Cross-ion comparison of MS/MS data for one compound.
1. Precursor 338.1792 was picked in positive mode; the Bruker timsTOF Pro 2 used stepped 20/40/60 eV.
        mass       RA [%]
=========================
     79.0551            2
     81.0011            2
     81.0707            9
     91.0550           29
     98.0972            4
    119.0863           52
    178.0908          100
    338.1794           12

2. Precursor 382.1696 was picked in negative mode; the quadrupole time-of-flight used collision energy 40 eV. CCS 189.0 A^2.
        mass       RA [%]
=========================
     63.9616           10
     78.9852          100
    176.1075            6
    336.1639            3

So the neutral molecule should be 337.1719 from 338.1792 as [M+H]+; 337.1714 from 382.1696 as [M+HCOO]-.
1. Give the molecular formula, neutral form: C18H27NO3S
2. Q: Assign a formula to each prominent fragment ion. from the [M+H]+ precursor, 178.0908 C7H16NO2S+, 119.0863 C9H11+, 98.0972 C6H12N+, 81.0707 C6H9+
3. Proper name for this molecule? N-[(1R,2R)-2-methanesulfonylcyclohexyl]-3-methyl-3-phenylbutanamide
4. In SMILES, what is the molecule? CC(C)(CC(=O)NC1CCCCC1S(C)(=O)=O)c1ccccc1
